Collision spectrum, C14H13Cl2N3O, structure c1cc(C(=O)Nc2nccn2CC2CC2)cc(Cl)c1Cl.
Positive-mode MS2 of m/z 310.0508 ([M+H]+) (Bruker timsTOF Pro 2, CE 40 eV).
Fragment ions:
strong (>30%): 172.956 237.993
medium (5-30%): 107.061 144.961
CCS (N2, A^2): 168.7
